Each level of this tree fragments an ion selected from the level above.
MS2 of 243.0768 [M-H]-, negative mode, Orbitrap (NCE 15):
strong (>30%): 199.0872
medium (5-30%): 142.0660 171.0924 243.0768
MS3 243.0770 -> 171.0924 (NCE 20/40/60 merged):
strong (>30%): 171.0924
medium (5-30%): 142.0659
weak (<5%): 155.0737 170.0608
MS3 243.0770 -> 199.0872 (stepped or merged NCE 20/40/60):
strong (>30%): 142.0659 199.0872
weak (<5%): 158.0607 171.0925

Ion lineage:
C13H11N2O3- -(C2O3)-> C11H11N2-
C13H11N2O3- -(CO2)-> C12H11N2O-
Formula: C13H12N2O3
Smiles: Cc1cc(C(=O)NCC(=O)O)nc2ccccc12
